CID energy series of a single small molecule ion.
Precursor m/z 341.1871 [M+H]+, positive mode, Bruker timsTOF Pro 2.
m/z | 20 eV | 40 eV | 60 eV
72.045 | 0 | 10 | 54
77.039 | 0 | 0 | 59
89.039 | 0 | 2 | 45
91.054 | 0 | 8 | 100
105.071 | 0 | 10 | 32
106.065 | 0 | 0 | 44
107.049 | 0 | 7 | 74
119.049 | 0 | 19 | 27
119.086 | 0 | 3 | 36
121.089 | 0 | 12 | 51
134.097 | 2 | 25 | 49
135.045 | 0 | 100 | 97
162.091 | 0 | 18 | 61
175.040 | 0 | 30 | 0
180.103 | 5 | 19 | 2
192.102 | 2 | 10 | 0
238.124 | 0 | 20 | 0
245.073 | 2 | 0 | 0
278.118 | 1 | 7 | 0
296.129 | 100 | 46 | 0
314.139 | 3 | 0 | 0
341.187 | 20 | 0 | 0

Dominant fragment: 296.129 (C18H18NO3+) at low energy, 91.054 (C7H7+) at high energy.
{"formula": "C20H24N2O3", "smiles": "Cc1cc(C)cc(NC(=O)COc2cc(C(=O)N(C)C)ccc2C)c1"}
